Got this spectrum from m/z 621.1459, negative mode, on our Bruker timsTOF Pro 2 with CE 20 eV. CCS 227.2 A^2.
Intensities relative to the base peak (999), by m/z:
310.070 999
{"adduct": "[2M-H]-", "neutral_mass": "311.0769", "formula": "C15H12F3NO3"}
